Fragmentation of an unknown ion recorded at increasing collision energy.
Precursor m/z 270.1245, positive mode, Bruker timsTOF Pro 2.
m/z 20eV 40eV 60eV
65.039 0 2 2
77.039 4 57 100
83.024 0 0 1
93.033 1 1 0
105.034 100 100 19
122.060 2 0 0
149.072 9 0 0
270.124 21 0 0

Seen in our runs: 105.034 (C7H5O+) tops the low-energy scan, 77.039 (C6H5+) tops the high-energy scan.
- Ionization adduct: [M+H]+
- Molecular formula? C15H15N3O2
- Resolved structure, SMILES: Cc1noc(C23CC(CN2C(=O)c2ccccc2)C3)n1
